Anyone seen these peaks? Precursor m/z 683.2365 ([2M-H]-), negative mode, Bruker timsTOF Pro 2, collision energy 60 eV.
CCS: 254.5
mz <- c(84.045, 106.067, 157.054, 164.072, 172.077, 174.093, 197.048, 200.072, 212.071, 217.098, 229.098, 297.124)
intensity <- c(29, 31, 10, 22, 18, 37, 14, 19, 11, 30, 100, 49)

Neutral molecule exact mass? 342.1216. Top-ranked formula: C18H18N2O5. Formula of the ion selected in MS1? C36H35N4O10-. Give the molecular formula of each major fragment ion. 297.124 C17H17N2O3-, 229.098 C13H13N2O2-, 217.098 C12H13N2O2-, 174.093 C11H12NO-, 106.067 C7H8N-. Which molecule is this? 5-({[2-(N-methylcyclopropaneamido)phenyl]formamido}methyl)furan-2-carboxylic acid. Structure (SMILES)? CN(C(=O)C1CC1)c1ccccc1C(=O)NCc1ccc(C(=O)O)o1.
